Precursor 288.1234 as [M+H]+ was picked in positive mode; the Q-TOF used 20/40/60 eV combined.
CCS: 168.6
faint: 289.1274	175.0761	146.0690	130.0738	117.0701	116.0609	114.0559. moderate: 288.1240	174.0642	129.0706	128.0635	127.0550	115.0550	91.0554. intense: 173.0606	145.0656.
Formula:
C16H17NO4
Can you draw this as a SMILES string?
Cc1ccc2c(c1)C=C(C(=O)N1CCC(C(=O)O)C1)CO2
Compound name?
1-(6-methyl-2H-chromene-3-carbonyl)pyrrolidine-3-carboxylic acid
